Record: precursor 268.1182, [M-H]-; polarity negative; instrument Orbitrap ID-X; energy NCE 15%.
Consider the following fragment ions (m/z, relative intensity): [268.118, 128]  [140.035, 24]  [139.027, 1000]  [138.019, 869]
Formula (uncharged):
C13H19NO5
Annotate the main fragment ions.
139.027 C6H5NO3-, 138.019 C6H4NO3-
Assigned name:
2-(1-hydroxy-1-methoxy-3-methylbutyl)-6-methyl-5H-[1,3]dioxolo[4,5-c]pyridin-4-one
SMILES:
COC(O)(CC(C)C)C1Oc2cc(C)[nH]c(=O)c2O1
